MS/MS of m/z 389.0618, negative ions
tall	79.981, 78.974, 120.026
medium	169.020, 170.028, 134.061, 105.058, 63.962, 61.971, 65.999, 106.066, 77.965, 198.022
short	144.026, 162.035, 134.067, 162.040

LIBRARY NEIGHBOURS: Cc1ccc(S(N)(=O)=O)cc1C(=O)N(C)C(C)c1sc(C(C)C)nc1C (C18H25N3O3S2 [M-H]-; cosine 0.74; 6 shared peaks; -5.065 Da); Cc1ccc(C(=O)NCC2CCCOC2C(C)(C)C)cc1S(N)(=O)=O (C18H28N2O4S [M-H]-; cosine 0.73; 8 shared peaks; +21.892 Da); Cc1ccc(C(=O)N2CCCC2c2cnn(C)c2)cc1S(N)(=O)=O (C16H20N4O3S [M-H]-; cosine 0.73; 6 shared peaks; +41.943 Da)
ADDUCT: [M-H]-
FORMULA: C18H15FN2O5S
PRECURSOR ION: C18H14FN2O5S-
RDBE: 12
NAME: [5-(4-fluorophenyl)-1,3-oxazol-2-yl]methyl 2-methyl-5-sulfamoylbenzoate
SMILES: Cc1ccc(S(N)(=O)=O)cc1C(=O)OCc1ncc(-c2ccc(F)cc2)o1
INSTRUMENT: Bruker timsTOF Pro 2
COLLISION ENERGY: 60 eV
CCS: 187.1
